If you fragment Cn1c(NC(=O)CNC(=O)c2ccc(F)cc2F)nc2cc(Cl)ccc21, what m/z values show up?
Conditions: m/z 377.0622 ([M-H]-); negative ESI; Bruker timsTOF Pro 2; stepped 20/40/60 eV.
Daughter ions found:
- +++ (30-100%): 180.0336 [C8H7ClN3-], 165.0098, 377.0618 [C17H12ClF2N4O2-]
- ++ (5-30%): 196.0217 [C9H4F2NO2-], 152.0317 [C8H4F2N-], 313.0655 [C16H11ClFN4-]
- + (0-5%): 357.0553 [C17H11ClFN4O2-]
Collision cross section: 190.3
